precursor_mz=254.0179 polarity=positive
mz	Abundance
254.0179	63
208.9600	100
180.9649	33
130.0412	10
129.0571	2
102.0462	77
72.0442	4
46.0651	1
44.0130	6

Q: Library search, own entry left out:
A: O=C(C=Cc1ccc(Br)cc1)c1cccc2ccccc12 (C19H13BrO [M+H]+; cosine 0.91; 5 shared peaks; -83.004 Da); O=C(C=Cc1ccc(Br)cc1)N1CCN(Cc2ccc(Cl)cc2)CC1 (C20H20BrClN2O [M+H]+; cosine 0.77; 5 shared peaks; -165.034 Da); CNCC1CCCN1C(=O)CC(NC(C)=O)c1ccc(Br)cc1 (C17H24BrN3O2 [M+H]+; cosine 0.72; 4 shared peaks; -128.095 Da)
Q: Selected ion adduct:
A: [M+H]+
Q: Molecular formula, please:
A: C11H12BrNO
Q: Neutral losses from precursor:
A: C2H7N (dimethylamine or ethylamine) to 208.9600
Q: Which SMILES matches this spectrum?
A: CCNC(=O)C=Cc1cccc(Br)c1
Q: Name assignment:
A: Cinromide
Q: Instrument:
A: Orbitrap ID-X
Q: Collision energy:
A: merged NCE 20/30/60
